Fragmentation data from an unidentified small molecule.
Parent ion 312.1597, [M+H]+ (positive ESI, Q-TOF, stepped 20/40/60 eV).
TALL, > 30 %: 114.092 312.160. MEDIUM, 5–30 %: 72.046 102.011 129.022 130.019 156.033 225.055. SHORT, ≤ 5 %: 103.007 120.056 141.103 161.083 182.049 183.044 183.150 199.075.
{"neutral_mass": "311.1513", "precursor_ion": "C14H23ClN5O+", "fragments": "225.055 C9H10ClN4O+; 199.075 C8H12ClN4+; 183.150 C10H19N2O+; 156.033 C6H7ClN3+; 141.103 C7H13N2O+; 114.092 C6H12NO+; 72.046 C3H6NO+", "formula": "C14H22ClN5O", "rdbe": "6", "groups": "aniline nitrogen, urea, piperazine, pyrimidine, aryl chloride", "smiles": "CCN(C(=O)N1CCN(c2ncncc2Cl)CC1)C(C)C"}
